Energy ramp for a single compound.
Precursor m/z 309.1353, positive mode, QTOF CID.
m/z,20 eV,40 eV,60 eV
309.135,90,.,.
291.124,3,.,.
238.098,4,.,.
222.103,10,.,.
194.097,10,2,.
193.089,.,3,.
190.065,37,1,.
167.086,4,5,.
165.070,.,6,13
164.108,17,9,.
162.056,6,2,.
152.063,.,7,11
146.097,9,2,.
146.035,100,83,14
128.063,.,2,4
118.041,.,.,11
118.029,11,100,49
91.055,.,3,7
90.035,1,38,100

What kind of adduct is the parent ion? [M+H]+
Fragment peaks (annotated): 164.108 C10H14NO+, 146.035 C7H4N3O+, 118.041 C6H4N3+
Empirical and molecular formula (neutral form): C17H16N4O2
Identify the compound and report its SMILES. O1CCN(C(=O)c2ccc3[nH]nnc3c2)CC1c1ccccc1
